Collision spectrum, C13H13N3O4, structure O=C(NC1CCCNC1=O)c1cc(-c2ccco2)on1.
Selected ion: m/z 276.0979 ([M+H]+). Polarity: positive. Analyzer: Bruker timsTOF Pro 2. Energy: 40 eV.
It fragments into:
Dominant (> 30 %): m/z 70.066, 95.013, 105.045, 106.030, 113.072, 161.035, 162.021
Intermediate (5–30 %): m/z 98.061
